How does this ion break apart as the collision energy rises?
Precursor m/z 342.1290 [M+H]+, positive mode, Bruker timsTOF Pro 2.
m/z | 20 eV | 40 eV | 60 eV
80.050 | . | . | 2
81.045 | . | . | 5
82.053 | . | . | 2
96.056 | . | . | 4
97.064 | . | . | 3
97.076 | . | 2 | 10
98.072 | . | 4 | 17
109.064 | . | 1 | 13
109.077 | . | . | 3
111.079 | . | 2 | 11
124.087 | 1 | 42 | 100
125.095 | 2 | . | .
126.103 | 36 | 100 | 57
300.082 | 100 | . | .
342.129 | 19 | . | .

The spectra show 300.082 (C12H15FN3O3S+) as the strongest signal at low energy, with 124.087 (C6H10N3+) taking its place at high energy.
fragments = 300.082 C12H15FN3O3S+; 126.103 C6H12N3+; 124.087 C6H10N3+; 98.072 C4H8N3+; 97.076 C5H9N2+
formula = C15H20FN3O3S
smiles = CCc1cc(NS(=O)(=O)c2cc(F)ccc2OC(C)C)n(C)n1
